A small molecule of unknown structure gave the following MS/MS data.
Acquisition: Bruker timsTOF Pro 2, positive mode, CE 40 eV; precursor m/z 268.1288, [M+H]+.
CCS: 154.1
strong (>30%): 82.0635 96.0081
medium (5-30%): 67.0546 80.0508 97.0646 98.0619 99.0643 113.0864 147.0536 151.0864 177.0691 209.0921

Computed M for [M+H]+: 268.1288 - 1.0073 = 267.1215
Elemental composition C12H17N3O4 (-1.4 ppm, RDBE 6), picked from 16 formulas within 10 ppm.
Fragment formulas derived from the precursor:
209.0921 C10H13N2O3+, loss of C2H5NO
98.0619 C5H8NO+, loss of C7H10N2O3
96.0081 C4H2NO2+, loss of C8H16N2O2
82.0635 C5H8N+, loss of C7H10N2O4
80.0508 C5H6N+, loss of C7H12N2O4
Substructures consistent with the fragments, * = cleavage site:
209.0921 *C1(COC)CCCN1C(=O)c1ccon1
96.0081 *C(=O)c1ccon1
Taken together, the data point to CNC(=O)C1(COC)CCCN1C(=O)c1ccon1 (C12H17N3O4).
